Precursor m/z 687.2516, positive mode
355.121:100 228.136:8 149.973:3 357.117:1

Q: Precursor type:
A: [2M+Na]+
Q: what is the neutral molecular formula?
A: C16H20N4O2S
Q: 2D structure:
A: c1cc(C2CCCCCN2C(=O)Nc2nncs2)ccc1OC
Q: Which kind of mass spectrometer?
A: Bruker timsTOF Pro 2
Q: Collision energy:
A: stepped 20/40/60 eV
Q: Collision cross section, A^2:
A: 266.1
